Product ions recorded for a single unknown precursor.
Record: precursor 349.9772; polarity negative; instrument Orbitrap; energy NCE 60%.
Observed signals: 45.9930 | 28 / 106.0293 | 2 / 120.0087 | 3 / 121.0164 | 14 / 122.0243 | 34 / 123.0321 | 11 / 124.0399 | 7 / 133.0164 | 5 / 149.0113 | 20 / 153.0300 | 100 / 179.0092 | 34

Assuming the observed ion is [M-H]-, M is 349.9772 + 1.0073 = 350.9845 Da.
The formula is C13H10BrN3O4 (-2.8 ppm, RDBE 10).
Explained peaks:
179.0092 C7H3N2O4-, loss of C6H6BrN
153.0300 C6H5N2O3-, loss of C7H4BrNO
149.0113 C7H3NO3-, loss of C6H6BrN2O
122.0243 C6H4NO2-, loss of C7H5BrN2O2
45.9930 NO2-, loss of C13H9BrN2O2
Substructures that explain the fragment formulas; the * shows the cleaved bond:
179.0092 *C(=O)Nc1ccc([N+](=O)[O-])cc1O
153.0300 *Nc1ccc([N+](=O)[O-])cc1O
122.0243 *c1ccc([N+](*)=O)cc1O
Best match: O=C(Nc1ccc([N+](=O)[O-])cc1O)Nc1ccccc1Br [C13H10BrN3O4]
